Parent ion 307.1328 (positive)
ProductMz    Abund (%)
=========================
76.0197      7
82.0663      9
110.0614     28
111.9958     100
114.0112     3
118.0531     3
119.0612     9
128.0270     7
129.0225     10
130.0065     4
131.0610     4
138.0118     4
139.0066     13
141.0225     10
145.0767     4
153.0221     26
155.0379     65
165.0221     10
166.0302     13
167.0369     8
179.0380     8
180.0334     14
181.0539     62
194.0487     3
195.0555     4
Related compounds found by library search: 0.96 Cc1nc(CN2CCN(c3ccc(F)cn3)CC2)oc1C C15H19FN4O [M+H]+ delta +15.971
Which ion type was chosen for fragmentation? [M+H]+
Which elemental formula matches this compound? C15H19ClN4O
Assigned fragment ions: 181.0539 C9H10ClN2+; 155.0379 C7H8ClN2+; 153.0221 C7H6ClN2+; 111.9958 C5H3ClN+; 110.0614 C6H8NO+
To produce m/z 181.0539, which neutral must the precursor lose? C6H10N2O
Structure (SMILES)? Cc1nc(CN2CCN(c3ccc(Cl)cn3)CC2)oc1C
Instrument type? Bruker timsTOF Pro 2
Energy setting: 60 eV
Collision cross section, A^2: 174.2
